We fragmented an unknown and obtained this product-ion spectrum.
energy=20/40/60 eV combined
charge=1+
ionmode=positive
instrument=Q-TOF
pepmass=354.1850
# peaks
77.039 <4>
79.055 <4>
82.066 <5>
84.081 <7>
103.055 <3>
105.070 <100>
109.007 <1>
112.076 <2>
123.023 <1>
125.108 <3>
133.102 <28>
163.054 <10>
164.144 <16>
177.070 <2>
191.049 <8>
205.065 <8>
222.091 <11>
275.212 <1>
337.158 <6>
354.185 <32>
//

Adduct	[M+H]+
Neutral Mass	353.1773
Precursor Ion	C17H28N3O3S+
Fragments	164.144 C11H18N+; 133.102 C10H13+; 105.070 C8H9+
Diagnostic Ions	84.081 = tetrahydropyridinium (piperidine type), 77.039 = phenyl
Formula	C17H27N3O3S
Rdbe	6
Groups	amide; sulfonamide; benzene ring; piperidine
Name	N-methyl-N-[1-(2-methylphenyl)propan-2-yl]-1-sulfamoylpiperidine-4-carboxamide
Smiles	Cc1ccccc1CC(C)N(C)C(=O)C1CCN(S(N)(=O)=O)CC1
